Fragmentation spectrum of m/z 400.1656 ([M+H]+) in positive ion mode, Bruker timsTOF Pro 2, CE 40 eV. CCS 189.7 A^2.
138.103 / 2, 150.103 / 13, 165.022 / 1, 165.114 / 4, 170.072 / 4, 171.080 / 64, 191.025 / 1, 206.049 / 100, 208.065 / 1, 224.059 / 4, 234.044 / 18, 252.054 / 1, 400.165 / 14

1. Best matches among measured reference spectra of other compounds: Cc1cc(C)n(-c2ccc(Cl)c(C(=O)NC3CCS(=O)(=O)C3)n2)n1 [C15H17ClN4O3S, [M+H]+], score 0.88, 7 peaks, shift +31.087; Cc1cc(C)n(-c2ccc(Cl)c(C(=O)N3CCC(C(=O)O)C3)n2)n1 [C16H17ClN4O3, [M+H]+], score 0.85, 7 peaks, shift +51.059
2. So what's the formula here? C19H22ClN7O
3. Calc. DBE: 12
4. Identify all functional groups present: amide; pyridine; piperidine; pyrazole; aryl chloride
5. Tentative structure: Clc1ccc(-n2nc(C)cc2C)nc1C(=O)N1CCCC(c2n[nH]c(C)n2)C1
